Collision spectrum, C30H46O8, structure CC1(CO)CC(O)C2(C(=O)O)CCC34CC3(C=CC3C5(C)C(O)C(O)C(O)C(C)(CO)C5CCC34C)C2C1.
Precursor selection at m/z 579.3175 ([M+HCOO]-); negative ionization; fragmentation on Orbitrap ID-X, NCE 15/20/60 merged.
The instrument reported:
59.0135 (6)(C2H3O2-) 83.0500 (5)(C5H7O-) 87.0448 (5)(C4H7O2-) 289.1065 (3) 323.2362 (3)(C23H31O-) 391.2620 (3)(C27H35O2-) 409.2733 (4)(C27H37O3-) 485.2887 (6)(C29H41O6-) 533.3101 (100)(C30H45O8-)
